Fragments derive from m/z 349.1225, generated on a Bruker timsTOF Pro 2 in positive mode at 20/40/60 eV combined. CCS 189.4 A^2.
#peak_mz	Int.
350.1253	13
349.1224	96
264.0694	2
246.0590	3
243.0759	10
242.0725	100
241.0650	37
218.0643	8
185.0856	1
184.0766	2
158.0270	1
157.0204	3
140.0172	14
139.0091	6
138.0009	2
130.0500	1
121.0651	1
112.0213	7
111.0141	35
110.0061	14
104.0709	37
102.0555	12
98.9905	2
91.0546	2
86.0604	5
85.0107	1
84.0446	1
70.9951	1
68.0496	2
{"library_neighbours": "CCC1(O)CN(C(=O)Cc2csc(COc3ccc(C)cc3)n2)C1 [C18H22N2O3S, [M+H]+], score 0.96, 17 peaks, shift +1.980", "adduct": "[M+H]+", "formula": "C17H20N2O4S", "precursor_ion": "C17H21N2O4S+", "smiles": "Cc1ccc(OCc2nc(CC(=O)N3CC(O)C(O)C3)cs2)cc1", "name": "1-(3,4-dihydroxypyrrolidin-1-yl)-2-{2-[(4-methylphenoxy)methyl]-1,3-thiazol-4-yl}ethan-1-one"}
